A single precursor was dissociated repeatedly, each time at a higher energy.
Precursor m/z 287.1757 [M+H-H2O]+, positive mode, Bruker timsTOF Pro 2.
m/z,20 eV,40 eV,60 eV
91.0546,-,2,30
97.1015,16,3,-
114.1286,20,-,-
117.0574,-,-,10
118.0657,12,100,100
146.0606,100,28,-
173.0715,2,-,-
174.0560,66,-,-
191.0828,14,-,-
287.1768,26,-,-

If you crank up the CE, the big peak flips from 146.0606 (C9H8NO+) to 118.0657 (C8H8N+).
- Which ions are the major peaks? 191.0828 C10H11N2O2+; 174.0560 C10H8NO2+; 146.0606 C9H8NO+; 118.0657 C8H8N+
- Give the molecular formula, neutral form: C17H24N2O3
- Structure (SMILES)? O=C(COCC1CC1)NCc1ccnc(OC2CCCC2)c1
